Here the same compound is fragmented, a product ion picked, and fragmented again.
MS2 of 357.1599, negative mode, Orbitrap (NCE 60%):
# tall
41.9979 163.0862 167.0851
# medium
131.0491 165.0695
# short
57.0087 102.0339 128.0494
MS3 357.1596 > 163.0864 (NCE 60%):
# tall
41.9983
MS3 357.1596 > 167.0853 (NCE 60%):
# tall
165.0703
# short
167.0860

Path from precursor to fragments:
C23H21N2O2- -(C14H10O)-> C9H11N2O-
ADDUCT	[M-H]-
FORMULA	C23H22N2O2
SMILES	c1cccc(C(C(=O)NNC(=O)CCc2ccccc2)c2ccccc2)c1
NAME	N'-(2,2-diphenylacetyl)-3-phenylpropanehydrazide
